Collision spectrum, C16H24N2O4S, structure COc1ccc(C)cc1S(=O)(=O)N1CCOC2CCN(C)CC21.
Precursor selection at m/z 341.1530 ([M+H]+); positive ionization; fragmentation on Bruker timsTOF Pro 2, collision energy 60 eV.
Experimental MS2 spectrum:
77.0390 22
80.0504 12
81.0578 8
82.0656 40
83.0735 22
91.0548 100
93.0709 7
94.0657 17
96.0817 33
98.0609 7
98.0970 9
109.0655 7
111.0923 6
112.0764 18
125.1074 6
137.0602 5
